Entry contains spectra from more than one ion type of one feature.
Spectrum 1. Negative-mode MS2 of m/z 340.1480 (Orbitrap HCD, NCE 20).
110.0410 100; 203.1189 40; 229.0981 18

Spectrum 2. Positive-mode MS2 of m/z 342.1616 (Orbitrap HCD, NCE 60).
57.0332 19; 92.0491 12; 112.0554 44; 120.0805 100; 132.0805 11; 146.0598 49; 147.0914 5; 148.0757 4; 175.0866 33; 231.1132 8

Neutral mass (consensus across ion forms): 341.1553 from 340.1480 as [M-H]-; 341.1543 from 342.1616 as [M+H]+
FORMULA: C19H20FN3O2
FRAGMENTS: from the [M+H]+ precursor, 175.0866 C10H11N2O+, 146.0598 C9H8NO+, 120.0805 C8H10N+, 112.0554 C6H7FN+, 57.0332 C3H5O+
SMILES: CCC(=O)N1CCc2ccc(NC(=O)Nc3ccccc3F)cc2C1
